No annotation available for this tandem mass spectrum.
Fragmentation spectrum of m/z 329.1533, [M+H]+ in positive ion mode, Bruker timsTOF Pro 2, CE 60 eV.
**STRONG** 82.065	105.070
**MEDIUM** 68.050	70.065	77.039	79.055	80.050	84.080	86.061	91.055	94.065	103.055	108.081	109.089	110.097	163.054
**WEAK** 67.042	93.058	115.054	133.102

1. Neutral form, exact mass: 328.1457
2. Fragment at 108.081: C7H10N+
3. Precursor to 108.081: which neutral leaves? C8H15NO4S
4. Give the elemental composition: C15H24N2O4S
5. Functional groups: alcohol, tertiary amine, sulfonamide, benzene ring, pyrrolidine
6. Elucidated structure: Cc1ccc(C)c(OCC(O)CN2CCC(S(N)(=O)=O)C2)c1
7. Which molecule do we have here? 1-[3-(2,5-dimethylphenoxy)-2-hydroxypropyl]pyrrolidine-3-sulfonamide
